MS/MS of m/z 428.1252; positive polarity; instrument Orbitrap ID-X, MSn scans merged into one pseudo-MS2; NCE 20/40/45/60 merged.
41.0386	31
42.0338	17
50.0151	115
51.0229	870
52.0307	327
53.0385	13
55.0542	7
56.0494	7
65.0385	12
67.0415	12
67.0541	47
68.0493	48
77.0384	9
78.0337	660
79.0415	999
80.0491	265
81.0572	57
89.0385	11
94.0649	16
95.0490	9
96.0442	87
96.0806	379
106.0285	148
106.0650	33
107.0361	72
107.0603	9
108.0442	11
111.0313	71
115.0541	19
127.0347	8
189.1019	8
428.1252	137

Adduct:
[M+H]+
State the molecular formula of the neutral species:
C19H20F3N3O3S
Label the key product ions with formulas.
79.0415 C5H5N+; 78.0337 C5H4N+; 51.0229 C4H3+
Report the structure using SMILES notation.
O=C(c1ccncc1)N1CCC(CNS(=O)(=O)c2ccc(C(F)(F)F)cc2)CC1
